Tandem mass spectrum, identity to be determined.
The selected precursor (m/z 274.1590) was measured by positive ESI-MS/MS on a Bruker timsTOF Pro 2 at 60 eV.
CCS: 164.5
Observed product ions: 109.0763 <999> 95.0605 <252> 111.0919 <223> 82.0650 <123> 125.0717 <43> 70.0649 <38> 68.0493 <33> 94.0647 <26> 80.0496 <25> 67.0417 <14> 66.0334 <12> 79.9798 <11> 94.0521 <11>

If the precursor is [M+H]+, then M = 274.1590 - 1.0073 = 273.1517 Da.
Accurate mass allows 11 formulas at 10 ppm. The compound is C12H23N3O2S (+2.3 ppm, 3 rings plus double bonds).
Product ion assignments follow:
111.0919 C6H11N2+, loss of C6H13NO2S
109.0763 C6H9N2+, loss of C6H15NO2S
95.0605 C5H7N2+, loss of C7H17NO2S
82.0650 C5H8N+, loss of C7H16N2O2S
Annotation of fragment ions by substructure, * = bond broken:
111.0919 *c1c(C)nn(C)c1C
109.0763 *c1c(C)nn(C)c1C
The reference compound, Cc1nn(C)c(C)c1S(=O)(=O)NC(C)C(C)(C)C, has the formula C12H23N3O2S.
